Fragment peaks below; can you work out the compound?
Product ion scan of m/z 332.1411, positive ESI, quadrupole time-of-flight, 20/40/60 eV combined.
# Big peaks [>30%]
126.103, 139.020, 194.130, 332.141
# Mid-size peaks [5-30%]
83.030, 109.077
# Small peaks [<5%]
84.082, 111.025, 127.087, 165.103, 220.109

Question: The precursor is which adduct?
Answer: [M+H]+
Question: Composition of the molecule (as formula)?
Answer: C17H18FN3O3
Question: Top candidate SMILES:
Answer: O=C(c1c(O)cccc1F)N1CCCC(c2noc(C3CC3)n2)C1
